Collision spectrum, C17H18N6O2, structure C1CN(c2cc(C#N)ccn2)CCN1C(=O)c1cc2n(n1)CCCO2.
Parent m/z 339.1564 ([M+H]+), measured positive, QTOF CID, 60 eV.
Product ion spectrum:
Mz = { 151.0511,95.0246,68.0141,93.0455,123.0197,111.0197,123.0561 };
abundance = { 100,12,9,7,3,3,2 };
ann = ["C7H7N2O2+","C4H3N2O+","C3H2NO+","C5H5N2+","C5H3N2O2+","C4H3N2O2+","C6H7N2O+"]
Collision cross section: 185.2
